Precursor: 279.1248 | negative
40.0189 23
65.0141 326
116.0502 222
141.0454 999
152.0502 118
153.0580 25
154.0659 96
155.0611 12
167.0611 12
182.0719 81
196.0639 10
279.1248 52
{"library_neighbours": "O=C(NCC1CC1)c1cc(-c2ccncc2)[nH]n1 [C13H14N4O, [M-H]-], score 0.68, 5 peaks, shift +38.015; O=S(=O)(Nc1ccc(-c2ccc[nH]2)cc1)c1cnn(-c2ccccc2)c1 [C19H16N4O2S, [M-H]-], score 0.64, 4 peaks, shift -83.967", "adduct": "[M-H]-", "formula": "C16H16N4O", "precursor_ion": "C16H15N4O-", "fragments": "182.0719 C11H8N3-; 116.0502 C8H6N-; 65.0141 C3HN2-", "rdbe": "11", "smiles": "O=C(NCC1CC1)c1cc(-c2c[nH]c3ccccc23)n[nH]1", "instrument": "Orbitrap ID-X", "collision_energy": "NCE 45"}
